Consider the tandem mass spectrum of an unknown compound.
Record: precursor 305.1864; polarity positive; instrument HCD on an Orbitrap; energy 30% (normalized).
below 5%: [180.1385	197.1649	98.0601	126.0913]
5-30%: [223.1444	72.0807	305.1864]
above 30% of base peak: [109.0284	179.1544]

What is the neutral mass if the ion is [M+H]+? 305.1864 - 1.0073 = 304.1791 Da.
The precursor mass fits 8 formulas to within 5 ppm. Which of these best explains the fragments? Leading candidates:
C17H24N2O3 +1.4 ppm, 100%
C15H26F2N2S +2.1 ppm, 24%
C14H25FN2O4 -2.3 ppm, 28%
C12H25ClN6O +4.2 ppm, 35%
C11H25N6O2P +4.8 ppm, 100%
Result: C17H24N2O3 (+1.4 ppm, RDBE 7). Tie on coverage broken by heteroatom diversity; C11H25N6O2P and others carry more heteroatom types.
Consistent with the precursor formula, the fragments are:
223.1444 C12H19N2O2+, loss of C5H6O
179.1544 C11H19N2+, loss of C6H6O3
109.0284 C6H5O2+, loss of C11H20N2O
72.0807 C4H10N+, loss of C13H15NO3
Fragment-to-structure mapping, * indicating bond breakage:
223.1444 *C(=O)N1CCC(CC(=O)N2CCCC2)CC1
109.0284 *C(=O)c1ccoc1C
72.0807 *N1CCCC1
Everything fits Cc1occc1C(=O)N1CCC(CC(=O)N2CCCC2)CC1, a C17H24N2O3 molecule.
